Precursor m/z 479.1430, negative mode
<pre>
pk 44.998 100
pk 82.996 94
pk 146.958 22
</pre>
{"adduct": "[M+HCOO]-", "candidate_formulas": "C19H25ClF6O2 (+0.2 ppm), C20H26N4O3S2 (+0.4 ppm), C20H21ClF2N6O (+3.3 ppm), C21H29Cl2FO4 (+4.8 ppm); 117 CHNOPSFCl formulas within 5 ppm", "formula": "C20H26N4O3S2", "smiles": "C1CCCN(S(=O)(=O)c2cccs2)C1C(=O)NC1CCN(c2ccccn2)CC1", "instrument": "Orbitrap ID-X", "collision_energy": "NCE 60%"}
